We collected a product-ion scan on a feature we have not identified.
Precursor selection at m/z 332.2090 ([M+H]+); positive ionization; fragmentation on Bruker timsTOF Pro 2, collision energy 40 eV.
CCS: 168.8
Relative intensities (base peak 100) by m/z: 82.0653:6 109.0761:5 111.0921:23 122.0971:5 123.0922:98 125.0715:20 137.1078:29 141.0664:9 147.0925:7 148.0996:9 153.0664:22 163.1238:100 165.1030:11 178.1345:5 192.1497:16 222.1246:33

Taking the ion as [M+H]+, the neutral mass is 332.2090 - 1.0073 = 331.2017 Da.
Against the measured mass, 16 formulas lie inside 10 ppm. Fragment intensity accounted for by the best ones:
C14H26FN5O3 -0.7 ppm, 90%
C17H25N5O2 +2.7 ppm, 100%
C12H26ClN9 +5.3 ppm, 98%
The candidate C17H25N5O2 wins on explained fragment intensity; error +2.7 ppm, RDBE 8.
MS2 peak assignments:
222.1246 C11H16N3O2+, loss of C6H10N2
163.1238 C10H15N2+, loss of C7H11N3O2
137.1078 C8H13N2+, loss of C9H13N3O2
123.0922 C7H11N2+, loss of C10H15N3O2
111.0921 C6H11N2+, loss of C11H15N3O2
Which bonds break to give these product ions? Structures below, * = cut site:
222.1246 *C1CCCN1Cc1cc(=O)n(C)c(=O)n1C
163.1238 *CCCC(*)c1c(C)nn(C)c1C
137.1078 *CC(*)c1c(C)nn(C)c1C
123.0922 *C(*)c1c(C)nn(C)c1C
Result: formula C17H25N5O2, SMILES Cc1nn(C)c(C)c1C1CCCN1Cc1cc(=O)n(C)c(=O)n1C
